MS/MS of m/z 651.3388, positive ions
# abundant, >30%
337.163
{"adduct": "[2M+Na]+", "formula": "C17H22N4O2", "instrument": "Bruker timsTOF Pro 2", "collision_energy": "20 eV", "ccs": "255.0"}
